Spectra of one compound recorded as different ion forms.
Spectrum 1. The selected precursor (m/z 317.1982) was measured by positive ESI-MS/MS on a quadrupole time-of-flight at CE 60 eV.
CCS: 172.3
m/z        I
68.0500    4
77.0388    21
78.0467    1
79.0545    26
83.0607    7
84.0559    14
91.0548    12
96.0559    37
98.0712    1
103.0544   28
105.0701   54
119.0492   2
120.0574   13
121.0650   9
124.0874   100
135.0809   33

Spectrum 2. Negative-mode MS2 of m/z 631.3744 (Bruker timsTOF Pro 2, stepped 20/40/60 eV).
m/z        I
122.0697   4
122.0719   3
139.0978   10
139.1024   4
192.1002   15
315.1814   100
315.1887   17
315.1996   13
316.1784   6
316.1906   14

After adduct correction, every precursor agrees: 316.1909 from 317.1982 as [M+H]+; 316.1908 from 631.3744 as [2M-H]-.
{"formula": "C17H24N4O2", "fragments": "from the [2M-H]- precursor, 315.1814 C17H23N4O2-; 139.0978 C6H11N4-; 122.0719 C6H8N3-", "smiles": "CCC(NC(=O)CC(C)c1cccc(OC)c1)c1nc(C)n[nH]1"}
